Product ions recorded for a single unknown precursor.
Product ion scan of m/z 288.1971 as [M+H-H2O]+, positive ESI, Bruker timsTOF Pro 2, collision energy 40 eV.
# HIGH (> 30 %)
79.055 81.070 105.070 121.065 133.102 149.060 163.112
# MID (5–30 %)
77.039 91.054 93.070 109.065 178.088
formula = C18H27NO3
smiles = Cc1ccc(C(C)C)cc1OCC(=O)NCCC1(CO)CC1
name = N-{2-[1-(hydroxymethyl)cyclopropyl]ethyl}-2-[2-methyl-5-(propan-2-yl)phenoxy]acetamide
